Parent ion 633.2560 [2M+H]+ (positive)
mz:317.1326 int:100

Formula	C17H20N2O2S
Precursor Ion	C34H41N4O4S2+
Instrument	Bruker timsTOF Pro 2
Collision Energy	20 eV
Ccs	245.8
